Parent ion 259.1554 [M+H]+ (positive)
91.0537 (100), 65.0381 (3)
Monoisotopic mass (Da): 258.1481. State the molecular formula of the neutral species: C14H18N4O. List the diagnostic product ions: 91.0537 = benzyl/tropylium. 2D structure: O=c1[nH]nc(C2CCCN(Cc3ccccc3)C2)[nH]1. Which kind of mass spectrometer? Orbitrap ID-X. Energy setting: NCE 60%.
